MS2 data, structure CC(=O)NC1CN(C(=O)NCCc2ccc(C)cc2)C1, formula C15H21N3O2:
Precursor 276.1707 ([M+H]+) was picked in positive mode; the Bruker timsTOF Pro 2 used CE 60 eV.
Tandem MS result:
91.054 100 C7H7+
119.086 49 C9H11+
117.070 46 C9H9+
77.039 46 C6H5+
104.061 34 C8H8+
115.087 23 C5H11N2O+
115.055 22 C9H7+
99.056 22 C4H7N2O+
93.071 16 C7H9+
103.054 12 C8H7+
83.060 7 C4H7N2+
77.048 7
116.063 5 C9H8+
82.028 5 C4H4NO+
142.074 5 C6H10N2O2+
79.056 4 C6H7+
105.070 3 C8H9+
74.059 3 C3H8NO+
141.066 3 C6H9N2O2+
85.053 3 C4H7NO+
